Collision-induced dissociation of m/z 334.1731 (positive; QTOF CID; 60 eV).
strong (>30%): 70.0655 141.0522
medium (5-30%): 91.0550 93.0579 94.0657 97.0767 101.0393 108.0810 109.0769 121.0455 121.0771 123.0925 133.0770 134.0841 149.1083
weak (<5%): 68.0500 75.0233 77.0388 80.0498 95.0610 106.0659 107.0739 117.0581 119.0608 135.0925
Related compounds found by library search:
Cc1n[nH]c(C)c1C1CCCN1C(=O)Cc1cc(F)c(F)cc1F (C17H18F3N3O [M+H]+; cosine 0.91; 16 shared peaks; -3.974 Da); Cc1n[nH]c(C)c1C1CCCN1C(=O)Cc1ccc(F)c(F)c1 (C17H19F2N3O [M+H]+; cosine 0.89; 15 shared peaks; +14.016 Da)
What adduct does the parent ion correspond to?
[M+H]+
What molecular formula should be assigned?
C18H21F2N3O
Which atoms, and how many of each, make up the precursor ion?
C18H22F2N3O+
Which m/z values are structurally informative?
77.0388 = phenyl; 70.0655 = pyrrolinium (proline/pyrrolidine immonium)
Give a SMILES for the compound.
Cc1cc(F)c(CC(=O)N2CCCC2c2c(C)n[nH]c2C)cc1F
Molecule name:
2-(2,5-difluoro-4-methylphenyl)-1-[2-(3,5-dimethyl-1H-pyrazol-4-yl)pyrrolidin-1-yl]ethan-1-one
